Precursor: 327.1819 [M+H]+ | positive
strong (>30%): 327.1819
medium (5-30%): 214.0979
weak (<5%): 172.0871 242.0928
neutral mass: 326.1743
formula: C18H22N4O2
fragments: 214.0979 C12H12N3O+
name: 2-[2-(piperidine-1-carbonyl)morpholin-4-yl]quinoxaline
smiles: c1(N2CCOC(C(=O)N3CCCCC3)C2)cnc2ccccc2n1
instrument: Orbitrap ID-X
collision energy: 20% (normalized)
